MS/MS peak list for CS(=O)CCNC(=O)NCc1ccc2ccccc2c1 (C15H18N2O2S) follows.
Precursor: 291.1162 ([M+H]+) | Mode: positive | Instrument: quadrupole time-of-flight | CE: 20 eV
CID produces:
DOMINANT (over 30%): 141.070 [C11H9+],108.048 [C3H10NOS+],227.118 [C14H15N2O+]. INTERMEDIATE (5 to 30%): 134.027 [C4H8NO2S+]. MINOR (up to 5%): 90.038 [C3H8NS+].
Collision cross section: 165.7
